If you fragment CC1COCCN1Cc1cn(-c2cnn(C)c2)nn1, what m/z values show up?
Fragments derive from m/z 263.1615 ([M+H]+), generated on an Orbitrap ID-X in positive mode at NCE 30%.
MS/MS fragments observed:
m/z 42.0337; int 10; assignment C2H4N+
m/z 66.0335; int 12; assignment C4H4N+
m/z 93.0444; int 8
m/z 102.0910; int 9; assignment C5H12NO+
m/z 107.0600; int 46
m/z 114.0910; int 31; assignment C6H12NO+
m/z 128.1067; int 7
m/z 134.0709; int 100; assignment C7H8N3+
